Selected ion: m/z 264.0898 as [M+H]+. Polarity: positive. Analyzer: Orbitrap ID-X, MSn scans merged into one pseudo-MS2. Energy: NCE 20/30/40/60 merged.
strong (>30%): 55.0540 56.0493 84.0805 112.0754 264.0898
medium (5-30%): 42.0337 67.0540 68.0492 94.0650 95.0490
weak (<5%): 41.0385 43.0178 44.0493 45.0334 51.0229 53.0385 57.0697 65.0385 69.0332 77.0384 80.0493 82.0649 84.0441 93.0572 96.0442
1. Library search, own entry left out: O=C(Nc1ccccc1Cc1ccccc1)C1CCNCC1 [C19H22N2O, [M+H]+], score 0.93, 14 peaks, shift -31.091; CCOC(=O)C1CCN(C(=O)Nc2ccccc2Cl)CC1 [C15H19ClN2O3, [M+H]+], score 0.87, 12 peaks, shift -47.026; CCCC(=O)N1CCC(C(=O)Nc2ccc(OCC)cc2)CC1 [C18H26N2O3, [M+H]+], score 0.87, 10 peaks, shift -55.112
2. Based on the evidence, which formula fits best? C13H14ClN3O
3. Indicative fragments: 84.0805 = tetrahydropyridinium (piperidine type)
4. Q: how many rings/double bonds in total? 8
5. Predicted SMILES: N1CCC(c2nc(-c3ccc(Cl)cc3)no2)CC1
